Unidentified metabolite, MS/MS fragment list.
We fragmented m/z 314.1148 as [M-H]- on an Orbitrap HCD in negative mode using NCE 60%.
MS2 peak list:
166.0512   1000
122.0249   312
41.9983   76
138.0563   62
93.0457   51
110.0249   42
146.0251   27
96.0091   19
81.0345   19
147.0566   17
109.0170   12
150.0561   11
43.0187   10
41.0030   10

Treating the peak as [M-H]- leaves a neutral of 314.1148 + 1.0073 = 315.1221 Da.
22 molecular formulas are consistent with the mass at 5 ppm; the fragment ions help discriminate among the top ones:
C16H17N3O4 +0.5 ppm, 100%
C11H20F3N3O2S -2.4 ppm, 78%
C13H18FN3O5 -3.1 ppm, 100%
C10H18N7O3P +3.8 ppm, 100%
C14H22NO5P -4.7 ppm, 96%
Equal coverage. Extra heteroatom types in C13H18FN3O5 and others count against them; C16H17N3O4 stands (+0.5 ppm, RDBE 10).
Key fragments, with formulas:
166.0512 C8H8NO3-, loss of C8H8N2O
138.0563 C7H8NO2-, loss of C9H8N2O2
122.0249 C6H4NO2-, loss of C10H12N2O2
110.0249 C5H4NO2-, loss of C11H12N2O2
93.0457 C5H5N2-, loss of C11H11NO4
41.9983 CNO-, loss of C15H16N2O3; cyanate
Fragment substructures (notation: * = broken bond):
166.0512 *N1C(=O)C2C3CCC(O3)C2C1=O
93.0457 *Nc1ccncc1
Taken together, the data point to CC(C(=O)Nc1ccncc1)N1C(=O)C2C3CCC(O3)C2C1=O (C16H17N3O4).
